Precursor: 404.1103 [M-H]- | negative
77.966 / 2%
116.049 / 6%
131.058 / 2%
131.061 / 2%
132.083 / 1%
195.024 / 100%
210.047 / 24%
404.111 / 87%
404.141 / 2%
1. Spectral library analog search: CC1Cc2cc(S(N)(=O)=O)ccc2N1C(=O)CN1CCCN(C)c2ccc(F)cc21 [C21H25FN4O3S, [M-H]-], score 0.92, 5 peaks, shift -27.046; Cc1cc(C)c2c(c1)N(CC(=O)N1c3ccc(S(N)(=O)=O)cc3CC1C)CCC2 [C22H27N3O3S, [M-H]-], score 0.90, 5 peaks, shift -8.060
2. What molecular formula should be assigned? C19H23N3O3S2
3. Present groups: amide; aniline nitrogen; sulfonamide; benzene ring; pyrrolidine; thiophene
4. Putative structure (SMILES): C(=O)(CN1c2ccc(S(N)(=O)=O)cc2CC1C)N1CCCC1c1cccs1
5. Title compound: 2-methyl-1-{2-oxo-2-[2-(thiophen-2-yl)pyrrolidin-1-yl]ethyl}-2,3-dihydro-1H-indole-5-sulfonamide
6. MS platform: Bruker timsTOF Pro 2
7. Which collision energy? 20/40/60 eV combined
8. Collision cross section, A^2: 196.9
